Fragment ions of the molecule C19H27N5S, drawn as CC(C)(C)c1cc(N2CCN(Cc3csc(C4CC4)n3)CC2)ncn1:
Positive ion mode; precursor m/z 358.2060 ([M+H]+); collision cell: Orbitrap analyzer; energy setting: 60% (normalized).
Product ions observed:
ion at 44.9793, 22; ion at 68.0492, 69; ion at 70.9947, 308; ion at 137.1072, 42; ion at 138.0369, 999; ion at 148.0867, 22; ion at 150.1026, 28; ion at 163.1100, 123; ion at 164.1186, 23; ion at 165.1258, 65; ion at 178.1338, 329; ion at 204.1500, 27; ion at 219.1605, 44
